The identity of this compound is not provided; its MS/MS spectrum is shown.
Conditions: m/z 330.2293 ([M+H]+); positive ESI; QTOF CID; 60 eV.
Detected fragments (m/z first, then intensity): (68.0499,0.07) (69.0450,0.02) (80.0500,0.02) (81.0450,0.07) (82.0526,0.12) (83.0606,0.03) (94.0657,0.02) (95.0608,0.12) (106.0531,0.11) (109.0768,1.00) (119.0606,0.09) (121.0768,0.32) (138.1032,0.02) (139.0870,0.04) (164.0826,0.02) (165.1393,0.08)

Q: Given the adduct [M+H]+, what is the neutral mass? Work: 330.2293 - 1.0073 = 329.2220 Da.
How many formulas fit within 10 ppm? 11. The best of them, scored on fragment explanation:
C18H27N5O +1.4 ppm, 100%
C15H28FN5O2 -2.1 ppm, 95%
C16H32N3O2P -3.6 ppm, 95%
C15H31N5OS -8.8 ppm, 95%
Fragment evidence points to C18H27N5O; deviation +1.4 ppm, 8 rings plus double bonds.
Taking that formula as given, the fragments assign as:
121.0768 C7H9N2+, loss of C11H19N3O
109.0768 C6H9N2+, loss of C12H19N3O
106.0531 C6H6N2+, loss of C12H22N3O
95.0608 C5H7N2+, loss of C13H21N3O
82.0526 C4H6N2+, loss of C14H22N3O
Interpreted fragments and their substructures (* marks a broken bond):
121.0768 *C1CCc2nccn2C1
Final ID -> Cc1nn(CC(C)C)c(C)c1CC(=O)NC1CCc2nccn2C1 | C18H27N5O
